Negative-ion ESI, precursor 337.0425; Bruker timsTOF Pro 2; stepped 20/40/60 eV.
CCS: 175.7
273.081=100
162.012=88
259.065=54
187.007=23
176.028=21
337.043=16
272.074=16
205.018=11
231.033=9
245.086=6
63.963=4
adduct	[M-H]-
candidate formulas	C15H15ClN2O3S (+1.7 ppm), C9H10F3N6O3P (-1.9 ppm), C12H13ClF2N2O5 (+4.9 ppm), C10H9F3N4O6 (+7.0 ppm); 123 CHNOPSFCl formulas within 10 ppm
formula	C15H15ClN2O3S
fragments	273.081 C15H14ClN2O-; 259.065 C14H12ClN2O-; 245.086 C14H14ClN2-; 231.033 C12H8ClN2O-; 205.018 C10H6ClN2O-; 187.007 C10H4ClN2-; 162.012 C9H5ClN-; 63.963 O2S-
smiles	CC1(C)C(NC(=O)c2ccnc3cc(Cl)ccc23)CS1(=O)=O
